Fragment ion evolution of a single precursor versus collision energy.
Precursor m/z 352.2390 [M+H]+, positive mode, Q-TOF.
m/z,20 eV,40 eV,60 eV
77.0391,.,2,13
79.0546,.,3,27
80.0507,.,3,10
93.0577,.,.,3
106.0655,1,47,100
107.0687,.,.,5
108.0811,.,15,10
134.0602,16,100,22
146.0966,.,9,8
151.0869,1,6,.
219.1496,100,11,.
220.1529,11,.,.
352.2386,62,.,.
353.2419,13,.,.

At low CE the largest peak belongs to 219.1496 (C13H19N2O+); by high CE, 106.0655 (C7H8N+) is largest.
Which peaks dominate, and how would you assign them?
219.1496 C13H19N2O+, 134.0602 C8H8NO+, 108.0811 C7H10N+, 106.0655 C7H8N+, 79.0546 C6H7+, 77.0391 C6H5+
State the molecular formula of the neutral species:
C22H29N3O
Predicted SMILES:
CC(C)C(CNC(=O)c1cc[nH]c1C1CC1)N1CCc2ccccc2C1
